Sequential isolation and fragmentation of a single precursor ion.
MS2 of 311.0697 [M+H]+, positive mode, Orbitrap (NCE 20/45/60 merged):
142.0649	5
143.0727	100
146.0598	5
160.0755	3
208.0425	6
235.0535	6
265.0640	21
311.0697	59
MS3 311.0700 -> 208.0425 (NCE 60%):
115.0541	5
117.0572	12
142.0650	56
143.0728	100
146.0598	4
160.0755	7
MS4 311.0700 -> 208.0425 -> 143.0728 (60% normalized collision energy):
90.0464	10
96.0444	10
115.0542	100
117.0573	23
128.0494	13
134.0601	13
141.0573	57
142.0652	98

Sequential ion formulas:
C13H15N2O5S+ -(C3H5NO3)-> C10H10NO2S+ -(HO2S)-> C10H9N+
1. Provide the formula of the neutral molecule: C13H14N2O5S
2. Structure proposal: Cc1ccc(S(=O)(=O)NCC(O)C(=O)O)c2cccnc12
3. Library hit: (2S)-2-hydroxy-3-(8-methylquinoline-5-sulfonamido)propanoic acid
